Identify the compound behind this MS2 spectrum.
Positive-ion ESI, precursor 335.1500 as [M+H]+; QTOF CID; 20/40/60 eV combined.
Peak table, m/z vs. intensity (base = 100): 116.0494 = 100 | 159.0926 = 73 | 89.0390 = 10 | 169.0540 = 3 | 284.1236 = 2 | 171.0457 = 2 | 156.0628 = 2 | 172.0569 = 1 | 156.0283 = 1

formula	C19H18N4O2
smiles	COc1ccccc1-c1noc(CN(C)Cc2ccc(C#N)cc2)n1
